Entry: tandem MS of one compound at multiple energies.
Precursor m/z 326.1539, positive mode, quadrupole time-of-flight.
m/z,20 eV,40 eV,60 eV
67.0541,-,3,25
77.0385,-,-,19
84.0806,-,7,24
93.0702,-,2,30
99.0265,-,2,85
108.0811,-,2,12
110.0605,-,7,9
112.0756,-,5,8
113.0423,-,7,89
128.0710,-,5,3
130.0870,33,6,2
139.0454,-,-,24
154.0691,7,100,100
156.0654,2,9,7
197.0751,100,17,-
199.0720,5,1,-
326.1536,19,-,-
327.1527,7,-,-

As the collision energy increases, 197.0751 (C9H13N2OS+) gives way to 154.0691 (C8H12NS+) as the dominant ion.
- Precursor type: [M+H]+
- Assign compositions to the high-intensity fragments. 197.0751 C9H13N2OS+, 154.0691 C8H12NS+, 139.0454 C7H9NS+, 130.0870 C6H12NO2+, 84.0806 C5H10N+, 77.0385 C6H5+, 67.0541 C5H7+
- Molecular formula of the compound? C15H23N3O3S
- Report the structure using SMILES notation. CC(C)(C)c1csc(CNC(=O)N2CCC(C(=O)O)CC2)n1
